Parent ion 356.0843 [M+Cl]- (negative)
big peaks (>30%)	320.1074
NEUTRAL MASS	321.1147
FORMULA	C15H19N3O3S
FRAGMENTS	320.1074 C15H18N3O3S-
NEUTRAL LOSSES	ClH (hydrogen chloride) to 320.1074
SMILES	NS(=O)(=O)CC1CCCN(C(=O)c2cc3ccccc3[nH]2)C1
INSTRUMENT	Orbitrap ID-X
COLLISION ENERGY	20% (normalized)
